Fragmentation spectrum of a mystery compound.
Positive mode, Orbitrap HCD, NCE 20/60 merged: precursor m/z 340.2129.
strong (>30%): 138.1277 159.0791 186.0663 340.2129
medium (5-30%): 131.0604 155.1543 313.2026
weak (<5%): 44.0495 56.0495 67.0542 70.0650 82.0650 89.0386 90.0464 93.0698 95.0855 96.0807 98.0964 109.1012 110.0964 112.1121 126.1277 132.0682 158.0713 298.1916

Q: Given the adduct [M+H]+, what is the neutral mass? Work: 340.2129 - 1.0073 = 339.2056 Da.
10 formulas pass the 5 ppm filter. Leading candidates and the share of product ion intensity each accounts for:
C19H33NS2 +0.5 ppm, 37%
C19H25N5O -0.8 ppm, 100%
C11H27ClFN9 -1.7 ppm, 67%
C14H25F4N5 +3.0 ppm, 59%
C16H26FN5O2 -4.2 ppm, 70%
Record: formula C19H25N5O; mass accuracy -0.8 ppm; RDBE 10; chosen by fragment support.
My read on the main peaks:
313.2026 C18H25N4O+, loss of hydrogen cyanide (CHN)
186.0663 C10H8N3O+, loss of C9H18N2
159.0791 C9H9N3+, loss of C10H17N2O
158.0713 C9H8N3+, loss of C10H18N2O
155.1543 C9H19N2+, loss of C10H7N3O
138.1277 C9H16N+, loss of C10H10N4O
126.1277 C8H16N+, loss of C11H10N4O
90.0464 C7H6+, loss of C12H20N5O
70.0650 C4H8N+, loss of C15H18N4O
The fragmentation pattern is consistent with O=C(Cc1ccc(-n2cnnc2)cc1)N1CCC2(CCNCC2)CC1, formula C19H25N5O.
